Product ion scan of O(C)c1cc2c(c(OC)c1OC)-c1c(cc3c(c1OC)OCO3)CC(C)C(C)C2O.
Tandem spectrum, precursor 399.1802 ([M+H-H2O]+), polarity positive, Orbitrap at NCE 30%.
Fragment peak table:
S > 30 %	330.1104; 368.1623; 337.1442; 369.1703; 326.1153
M 5–30 %	399.1813; 338.1518; 353.1388; 357.1335; 312.1000; 343.1179; 316.0950
